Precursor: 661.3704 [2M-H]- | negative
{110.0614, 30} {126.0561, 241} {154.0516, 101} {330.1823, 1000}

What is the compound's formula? C18H25N3O3. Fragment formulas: 330.1823 C18H24N3O3-, 154.0516 C7H8NO3-, 126.0561 C6H8NO2-. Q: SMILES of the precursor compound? Cc1cccc(N2CCN(C(=O)CN3CCCC3C(=O)O)CC2)c1. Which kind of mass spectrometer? Bruker timsTOF Pro 2. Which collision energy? stepped 20/40/60 eV. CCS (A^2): 253.3.
